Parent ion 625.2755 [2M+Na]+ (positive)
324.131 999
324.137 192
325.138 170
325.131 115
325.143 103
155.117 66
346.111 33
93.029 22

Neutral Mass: 301.1426
Formula: C16H19N3O3
Precursor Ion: C32H38N6NaO6+
Smiles: O=C(NCCO)C1CCOC1c1nccn1-c1ccccc1
Instrument: Bruker timsTOF Pro 2
Collision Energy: stepped 20/40/60 eV
Ccs: 245.7
